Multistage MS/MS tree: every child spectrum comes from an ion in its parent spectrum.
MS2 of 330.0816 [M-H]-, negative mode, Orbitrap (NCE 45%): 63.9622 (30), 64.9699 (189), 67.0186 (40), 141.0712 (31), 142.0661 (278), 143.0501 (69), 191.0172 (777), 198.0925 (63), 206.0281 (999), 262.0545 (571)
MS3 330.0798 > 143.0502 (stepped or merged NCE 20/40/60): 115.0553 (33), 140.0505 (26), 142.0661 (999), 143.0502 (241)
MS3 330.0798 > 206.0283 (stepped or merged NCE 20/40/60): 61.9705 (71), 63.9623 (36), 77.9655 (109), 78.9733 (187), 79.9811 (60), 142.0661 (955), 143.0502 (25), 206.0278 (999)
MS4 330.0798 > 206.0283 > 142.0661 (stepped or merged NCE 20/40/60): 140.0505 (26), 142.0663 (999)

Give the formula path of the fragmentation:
C17H16NO4S- -(C7H8O2)-> C10H8NO2S-
Best-fit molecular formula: C17H17NO4S
Translate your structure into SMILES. C(NS(=O)(=O)c1cccc2ccccc12)C(C)(O)c1ccco1
